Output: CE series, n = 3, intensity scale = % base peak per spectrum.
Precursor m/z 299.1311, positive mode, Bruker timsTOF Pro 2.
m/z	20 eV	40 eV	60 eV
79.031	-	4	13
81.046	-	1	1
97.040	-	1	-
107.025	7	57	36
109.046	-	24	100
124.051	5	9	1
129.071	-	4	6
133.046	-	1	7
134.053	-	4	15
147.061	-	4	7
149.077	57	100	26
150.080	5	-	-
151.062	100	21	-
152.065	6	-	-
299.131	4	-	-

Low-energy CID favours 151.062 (C6H7N4O+), whereas high-energy CID favours 109.046 (C7H6F+).
Ion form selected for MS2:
[M+H]+
Which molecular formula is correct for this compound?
C16H15FN4O
Top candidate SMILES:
Cc1noc2ncnc(NC3CCCc4cc(F)ccc43)c12
